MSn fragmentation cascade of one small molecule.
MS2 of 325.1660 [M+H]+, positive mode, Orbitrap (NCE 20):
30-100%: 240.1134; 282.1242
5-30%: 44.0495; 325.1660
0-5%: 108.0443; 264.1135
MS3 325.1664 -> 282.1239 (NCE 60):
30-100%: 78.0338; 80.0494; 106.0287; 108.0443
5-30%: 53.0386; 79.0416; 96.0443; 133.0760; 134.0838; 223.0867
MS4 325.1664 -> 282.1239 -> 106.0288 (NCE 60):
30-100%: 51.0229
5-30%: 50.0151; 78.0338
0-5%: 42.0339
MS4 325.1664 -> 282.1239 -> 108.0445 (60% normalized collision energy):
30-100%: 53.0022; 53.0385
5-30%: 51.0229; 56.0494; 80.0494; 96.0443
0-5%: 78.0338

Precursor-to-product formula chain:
C18H21N4O2+ -(C2H5N)-> C16H16N3O2+ -(C10H12N2O)-> C6H4NO+
C18H21N4O2+ -(C2H5N)-> C16H16N3O2+ -(C10H10N2O)-> C6H6NO+
- Identify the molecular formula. C18H20N4O2
- Translate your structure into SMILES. CC(N)CC(=O)Nc1ccc2c(c1)CCN2C(=O)c1cccnc1
